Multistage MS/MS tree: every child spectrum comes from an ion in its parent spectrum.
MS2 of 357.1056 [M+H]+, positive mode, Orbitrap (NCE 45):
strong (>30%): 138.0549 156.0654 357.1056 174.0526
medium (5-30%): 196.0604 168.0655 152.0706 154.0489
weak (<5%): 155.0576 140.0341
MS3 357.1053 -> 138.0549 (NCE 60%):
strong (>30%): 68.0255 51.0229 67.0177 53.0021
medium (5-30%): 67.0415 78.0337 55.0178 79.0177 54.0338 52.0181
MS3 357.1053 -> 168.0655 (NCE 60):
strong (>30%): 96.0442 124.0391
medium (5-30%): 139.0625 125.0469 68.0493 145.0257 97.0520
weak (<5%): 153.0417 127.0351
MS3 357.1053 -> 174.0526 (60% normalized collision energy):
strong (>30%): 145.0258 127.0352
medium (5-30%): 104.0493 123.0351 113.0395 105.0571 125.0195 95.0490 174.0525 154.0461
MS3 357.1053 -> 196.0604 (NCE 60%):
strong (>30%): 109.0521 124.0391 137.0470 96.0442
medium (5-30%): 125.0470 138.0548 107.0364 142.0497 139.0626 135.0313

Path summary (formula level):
C16H16F3N2O4+ -(C9H8F3NO2)-> C7H8NO2+
C16H16F3N2O4+ -(C8H6F3NO)-> C8H10NO3+
C16H16F3N2O4+ -(C8H9NO4)-> C8H7F3N+
C16H16F3N2O4+ -(C7H6F3N)-> C9H10NO4+
FORMULA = C16H15F3N2O4
SMILES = COc1cn(CC(=O)Nc2cccc(C(F)(F)F)c2)c(CO)cc1=O
